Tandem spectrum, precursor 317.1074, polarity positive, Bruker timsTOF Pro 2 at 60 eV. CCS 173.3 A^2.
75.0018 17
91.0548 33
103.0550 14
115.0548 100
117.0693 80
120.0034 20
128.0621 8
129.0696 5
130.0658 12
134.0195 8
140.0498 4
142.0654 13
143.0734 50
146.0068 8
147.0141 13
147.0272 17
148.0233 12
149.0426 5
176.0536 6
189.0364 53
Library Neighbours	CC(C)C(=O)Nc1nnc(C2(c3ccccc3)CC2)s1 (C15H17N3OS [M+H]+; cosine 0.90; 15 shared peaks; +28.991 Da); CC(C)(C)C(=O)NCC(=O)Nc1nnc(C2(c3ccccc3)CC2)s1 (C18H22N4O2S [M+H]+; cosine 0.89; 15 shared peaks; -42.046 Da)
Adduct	[M+H]+
Candidate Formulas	C15H16N4O2S (+2.3 ppm), C10H16F4N4OS (+6.4 ppm), C9H16ClF3N6O (-7.9 ppm); 62 CHNOPSFCl formulas within 10 ppm
Formula	C15H16N4O2S
Smiles	CC(=O)NCC(=O)Nc1nnc(C2(c3ccccc3)CC2)s1
